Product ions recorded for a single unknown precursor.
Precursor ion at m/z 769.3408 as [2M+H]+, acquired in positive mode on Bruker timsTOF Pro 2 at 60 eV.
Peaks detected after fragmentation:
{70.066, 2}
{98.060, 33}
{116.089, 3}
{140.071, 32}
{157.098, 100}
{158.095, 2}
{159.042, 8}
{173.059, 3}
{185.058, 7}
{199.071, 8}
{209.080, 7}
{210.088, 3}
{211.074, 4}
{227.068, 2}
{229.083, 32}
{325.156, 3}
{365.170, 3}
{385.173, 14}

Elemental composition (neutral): C19H23F3N2O3
Proposed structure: O=C1CCCC(CC(=O)NC2(c3cccc(C(F)(F)F)c3)CCOCC2)N1
